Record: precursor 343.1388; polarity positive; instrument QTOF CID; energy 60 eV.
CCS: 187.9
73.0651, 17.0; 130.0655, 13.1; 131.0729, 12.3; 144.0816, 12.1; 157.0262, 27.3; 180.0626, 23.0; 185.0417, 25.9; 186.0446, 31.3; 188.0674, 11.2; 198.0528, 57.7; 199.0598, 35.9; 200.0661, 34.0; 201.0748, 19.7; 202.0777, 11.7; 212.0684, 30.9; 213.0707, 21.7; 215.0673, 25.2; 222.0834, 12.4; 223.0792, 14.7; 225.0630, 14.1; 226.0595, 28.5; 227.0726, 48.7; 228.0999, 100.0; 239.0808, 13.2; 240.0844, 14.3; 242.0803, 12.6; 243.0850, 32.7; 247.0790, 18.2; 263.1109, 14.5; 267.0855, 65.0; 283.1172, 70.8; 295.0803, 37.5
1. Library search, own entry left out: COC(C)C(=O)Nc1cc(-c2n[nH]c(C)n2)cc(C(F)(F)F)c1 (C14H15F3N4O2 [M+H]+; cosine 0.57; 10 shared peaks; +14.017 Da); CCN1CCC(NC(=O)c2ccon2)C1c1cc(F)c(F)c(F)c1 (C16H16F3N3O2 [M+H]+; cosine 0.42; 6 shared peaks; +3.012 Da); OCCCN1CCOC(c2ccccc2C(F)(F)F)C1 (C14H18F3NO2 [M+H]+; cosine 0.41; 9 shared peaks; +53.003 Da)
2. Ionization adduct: [M+H]+
3. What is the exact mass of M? 342.1304
4. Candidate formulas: C15H17F3N4O2 (+3.4 ppm), C13H25F2N2O2PS (-7.9 ppm), C16H23ClN2O4 (-9.1 ppm); 66 CHNOPSFCl formulas within 10 ppm
5. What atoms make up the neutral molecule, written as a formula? C15H17F3N4O2
6. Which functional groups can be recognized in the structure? amide, methoxy, benzene ring, trifluoromethyl
7. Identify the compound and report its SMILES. COC(C)(C)C(=O)Nc1cc(-c2n[nH]c(C)n2)cc(C(F)(F)F)c1
